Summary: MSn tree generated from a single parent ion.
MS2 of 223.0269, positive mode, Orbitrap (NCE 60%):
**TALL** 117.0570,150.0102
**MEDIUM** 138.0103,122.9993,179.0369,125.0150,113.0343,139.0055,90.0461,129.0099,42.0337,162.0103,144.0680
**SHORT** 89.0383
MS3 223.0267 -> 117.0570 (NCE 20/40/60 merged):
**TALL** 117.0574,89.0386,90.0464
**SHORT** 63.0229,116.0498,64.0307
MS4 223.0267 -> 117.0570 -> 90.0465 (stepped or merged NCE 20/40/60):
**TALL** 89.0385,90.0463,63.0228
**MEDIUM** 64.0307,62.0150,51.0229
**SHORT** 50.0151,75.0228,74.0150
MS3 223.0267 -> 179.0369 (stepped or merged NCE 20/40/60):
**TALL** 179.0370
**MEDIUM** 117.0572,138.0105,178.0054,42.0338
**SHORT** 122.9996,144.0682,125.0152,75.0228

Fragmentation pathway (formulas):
C10H8ClN2O2+ -(CO2)-> C9H8ClN2+
Q: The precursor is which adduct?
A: [M+H]+
Q: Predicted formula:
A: C10H7ClN2O2
Q: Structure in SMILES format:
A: O=C(O)c1cncn1-c1ccccc1Cl
Q: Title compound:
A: 1-(2-Chlorophenyl)-1H-imidazole-5-carboxylic acid
